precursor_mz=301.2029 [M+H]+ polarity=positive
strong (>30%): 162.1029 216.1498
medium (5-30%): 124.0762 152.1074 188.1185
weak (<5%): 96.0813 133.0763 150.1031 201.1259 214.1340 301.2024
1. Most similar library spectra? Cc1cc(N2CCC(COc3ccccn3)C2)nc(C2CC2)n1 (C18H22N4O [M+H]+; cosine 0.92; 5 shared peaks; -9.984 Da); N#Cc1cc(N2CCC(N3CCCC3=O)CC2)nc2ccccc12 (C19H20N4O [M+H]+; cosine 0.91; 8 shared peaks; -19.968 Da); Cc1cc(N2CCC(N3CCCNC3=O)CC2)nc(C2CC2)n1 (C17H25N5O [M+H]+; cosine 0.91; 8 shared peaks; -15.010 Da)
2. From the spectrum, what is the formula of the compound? C17H24N4O
3. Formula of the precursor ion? C17H25N4O+
4. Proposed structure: C1CCc2cnc(N3CCC(N4CCCC4=O)CC3)nc2C1
5. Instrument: Bruker timsTOF Pro 2
6. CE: 40 eV
7. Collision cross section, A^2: 172.1
